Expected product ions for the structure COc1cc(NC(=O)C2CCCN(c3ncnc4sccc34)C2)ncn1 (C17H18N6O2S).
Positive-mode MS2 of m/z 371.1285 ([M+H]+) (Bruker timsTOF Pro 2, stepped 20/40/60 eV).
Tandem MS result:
94.0654/16
126.0665/13
135.0016/11
153.0121/35
218.0750/14
228.0595/13
246.0700/100
371.1292/83
CCS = 187.6
